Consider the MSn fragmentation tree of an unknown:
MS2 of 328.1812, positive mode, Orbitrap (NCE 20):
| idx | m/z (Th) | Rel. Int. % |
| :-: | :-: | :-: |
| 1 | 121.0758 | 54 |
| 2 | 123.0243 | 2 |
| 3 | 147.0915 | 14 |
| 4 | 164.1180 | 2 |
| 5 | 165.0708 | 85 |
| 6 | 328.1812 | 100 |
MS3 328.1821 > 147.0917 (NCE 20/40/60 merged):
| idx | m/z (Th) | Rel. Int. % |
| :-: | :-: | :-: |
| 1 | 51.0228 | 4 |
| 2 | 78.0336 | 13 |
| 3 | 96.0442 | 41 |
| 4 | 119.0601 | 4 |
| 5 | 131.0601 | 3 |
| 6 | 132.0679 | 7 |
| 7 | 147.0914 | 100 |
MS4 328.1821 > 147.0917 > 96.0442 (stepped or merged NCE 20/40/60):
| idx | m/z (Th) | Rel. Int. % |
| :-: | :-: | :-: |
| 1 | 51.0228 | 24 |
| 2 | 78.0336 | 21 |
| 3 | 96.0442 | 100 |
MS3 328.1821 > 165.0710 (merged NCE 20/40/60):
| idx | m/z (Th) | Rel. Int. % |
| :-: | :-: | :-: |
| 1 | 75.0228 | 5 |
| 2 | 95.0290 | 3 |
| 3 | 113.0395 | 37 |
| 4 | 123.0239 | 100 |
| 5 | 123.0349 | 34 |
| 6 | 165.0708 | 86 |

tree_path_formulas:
C19H23FN3O+ -(C10H12FNO)-> C9H11N2+
C19H23FN3O+ -(C9H13N3)-> C10H10FO+
{"adduct": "[M+H]+", "formula": "C19H22FN3O", "class": "Carbonyl compounds", "smiles": "O=C(CCCN1CCN(c2ccccn2)CC1)c1ccc(F)cc1", "name": "Azaperone"}
